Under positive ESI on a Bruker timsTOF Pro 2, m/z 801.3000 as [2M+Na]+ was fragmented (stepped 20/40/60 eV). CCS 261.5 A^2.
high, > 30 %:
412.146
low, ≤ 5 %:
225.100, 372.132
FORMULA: C20H21F2N3O3
PRECURSOR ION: C40H42F4N6NaO6+
SMILES: CC(Nc1cccc(N2CCCC2=O)c1)C(=O)Nc1ccccc1OC(F)F
